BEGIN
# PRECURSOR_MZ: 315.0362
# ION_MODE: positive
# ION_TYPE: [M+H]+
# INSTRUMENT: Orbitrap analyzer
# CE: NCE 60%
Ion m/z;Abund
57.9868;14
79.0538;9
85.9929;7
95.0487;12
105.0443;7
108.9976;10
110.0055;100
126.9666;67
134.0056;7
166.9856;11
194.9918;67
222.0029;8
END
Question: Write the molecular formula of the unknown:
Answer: C14H10N4OS2
Question: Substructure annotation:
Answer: benzene ring; thiophene
Question: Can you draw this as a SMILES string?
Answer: c1ccc(OCc2nn3c(-c4cccs4)nnc3s2)cc1
